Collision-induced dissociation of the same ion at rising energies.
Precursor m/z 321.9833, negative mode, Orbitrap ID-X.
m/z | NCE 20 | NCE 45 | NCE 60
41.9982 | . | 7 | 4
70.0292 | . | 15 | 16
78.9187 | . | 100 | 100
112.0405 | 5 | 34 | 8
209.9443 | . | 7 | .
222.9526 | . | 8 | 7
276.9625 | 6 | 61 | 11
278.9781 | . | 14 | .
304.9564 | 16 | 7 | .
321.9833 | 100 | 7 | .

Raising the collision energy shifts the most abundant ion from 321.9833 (C12H9BrN3O3-) to 78.9187 (Br-).
1. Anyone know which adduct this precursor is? [M-H]-
2. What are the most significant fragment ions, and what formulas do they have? 304.9564 C12H6BrN2O3-; 278.9781 C11H8BrN2O2-; 276.9625 C11H6BrN2O2-; 112.0405 C5H6NO2-; 78.9187 Br-; 70.0292 C3H4NO-
3. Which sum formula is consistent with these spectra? C12H10BrN3O3
4. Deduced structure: O=C1CCC(N2Cc3cc(Br)cnc3C2=O)C(=O)N1
5. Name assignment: 3-(3-bromo-7-oxo-5,7-dihydro-6H-pyrrolo[3,4-b]pyridin-6-yl)piperidine-2,6-dione
